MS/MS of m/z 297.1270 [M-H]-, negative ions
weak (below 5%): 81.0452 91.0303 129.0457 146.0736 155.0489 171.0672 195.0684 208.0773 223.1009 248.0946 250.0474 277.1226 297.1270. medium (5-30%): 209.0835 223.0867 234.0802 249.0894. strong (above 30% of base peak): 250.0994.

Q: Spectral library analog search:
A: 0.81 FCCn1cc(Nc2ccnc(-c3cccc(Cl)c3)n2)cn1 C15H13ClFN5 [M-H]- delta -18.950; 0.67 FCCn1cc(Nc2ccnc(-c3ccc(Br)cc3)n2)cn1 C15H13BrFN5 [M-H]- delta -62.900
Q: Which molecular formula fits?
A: C15H15FN6
Q: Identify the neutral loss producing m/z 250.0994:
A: C2H4F
Q: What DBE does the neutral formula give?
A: 11
Q: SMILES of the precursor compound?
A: c1nn(CCF)cc1Nc1cc(C)nc(-c2ccccn2)n1
Q: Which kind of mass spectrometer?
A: Bruker timsTOF Pro 2
Q: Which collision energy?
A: 40 eV
Q: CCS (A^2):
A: 172.4
